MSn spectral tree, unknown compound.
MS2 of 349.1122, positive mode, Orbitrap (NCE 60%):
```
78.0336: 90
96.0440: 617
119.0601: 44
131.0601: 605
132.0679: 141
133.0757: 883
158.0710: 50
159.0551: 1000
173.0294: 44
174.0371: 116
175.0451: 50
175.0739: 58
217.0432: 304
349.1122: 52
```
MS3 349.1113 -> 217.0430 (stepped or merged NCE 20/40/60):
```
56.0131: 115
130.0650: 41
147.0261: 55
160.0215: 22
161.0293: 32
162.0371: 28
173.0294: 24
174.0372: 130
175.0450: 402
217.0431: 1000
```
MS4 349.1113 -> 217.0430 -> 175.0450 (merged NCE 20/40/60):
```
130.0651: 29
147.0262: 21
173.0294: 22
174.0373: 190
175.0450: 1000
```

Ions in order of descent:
C19H17N4OS+ -(C8H8N2)-> C11H9N2OS+ -(CNO)-> C10H9NS+
{"adduct": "[M+H]+", "formula": "C19H16N4OS", "smiles": "Cc1nc2ccccn2c1C(=O)NCc1cncc(-c2cccs2)c1"}
